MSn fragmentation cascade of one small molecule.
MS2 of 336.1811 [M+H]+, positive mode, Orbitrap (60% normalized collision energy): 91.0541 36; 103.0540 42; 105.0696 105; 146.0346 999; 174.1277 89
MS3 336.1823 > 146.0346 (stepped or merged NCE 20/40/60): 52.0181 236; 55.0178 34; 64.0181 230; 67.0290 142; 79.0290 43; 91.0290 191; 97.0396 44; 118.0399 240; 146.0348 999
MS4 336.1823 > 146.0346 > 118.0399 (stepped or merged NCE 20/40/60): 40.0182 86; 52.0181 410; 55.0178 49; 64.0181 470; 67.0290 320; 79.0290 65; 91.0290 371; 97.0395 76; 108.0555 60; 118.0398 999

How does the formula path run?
C19H22N5O+ -(C12H18N2)-> C7H4N3O+ -(CO)-> C6H4N3+
- Which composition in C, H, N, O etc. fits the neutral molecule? C19H21N5O
- Which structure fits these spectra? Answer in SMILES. n12ccncc1c(C(=O)NC(CN1CCCC1)c1ccccc1)cn2
